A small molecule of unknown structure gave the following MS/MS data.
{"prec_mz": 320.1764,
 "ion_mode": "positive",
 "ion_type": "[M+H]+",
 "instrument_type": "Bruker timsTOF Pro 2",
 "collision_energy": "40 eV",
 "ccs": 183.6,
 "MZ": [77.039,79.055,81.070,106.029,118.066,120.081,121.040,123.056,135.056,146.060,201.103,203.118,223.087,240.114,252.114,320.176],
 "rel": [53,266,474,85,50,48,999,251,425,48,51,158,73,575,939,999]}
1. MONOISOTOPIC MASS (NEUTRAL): 319.1685
2. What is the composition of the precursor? C20H22N3O+
3. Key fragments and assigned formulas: 252.114 C15H14N3O+, 240.114 C14H14N3O+, 135.056 C7H7N2O+, 121.040 C6H5N2O+, 81.070 C6H9+
4. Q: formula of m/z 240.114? C14H14N3O+
5. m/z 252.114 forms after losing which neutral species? C5H8
6. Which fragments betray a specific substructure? 77.039 = phenyl
7. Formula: C20H21N3O
8. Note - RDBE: 12
9. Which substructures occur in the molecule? amide, aniline nitrogen, benzene ring, pyridine, piperidine, pyrrolidine
10. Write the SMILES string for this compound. C(=O)(c1ccc(N2CC3CCC2C3)nc1)N1CCc2ccccc21
